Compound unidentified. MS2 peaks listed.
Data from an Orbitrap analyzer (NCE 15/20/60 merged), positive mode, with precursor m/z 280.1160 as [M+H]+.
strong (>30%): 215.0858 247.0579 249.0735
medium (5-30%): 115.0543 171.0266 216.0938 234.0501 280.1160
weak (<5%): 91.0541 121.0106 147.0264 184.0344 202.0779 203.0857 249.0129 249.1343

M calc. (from [M+H]+): 280.1160 - 1.0073 = 279.1087 Da
Candidates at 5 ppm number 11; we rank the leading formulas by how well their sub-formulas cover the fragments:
C18H17NS +2.0 ppm, 99%
C8H15F2N7S +3.4 ppm, 99%
C10H18F5NS +2.6 ppm, 87%
Parsimony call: C18H17NS (+2.0 ppm, RDBE 11) beats C8H15F2N7S, which covers the fragments equally but needs more heteroatom kinds.
Interpretation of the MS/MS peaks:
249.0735 C17H13S+, loss of methylamine (CH5N)
247.0579 C17H11S+, loss of CH7N
234.0501 C16H10S+, loss of C2H8N
121.0106 C7H5S+, loss of C11H13N
On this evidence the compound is IFN alpha-IFNAR-IN-1 (C18H17NS), SMILES CNCc1ccccc1Sc1cccc2ccccc12.
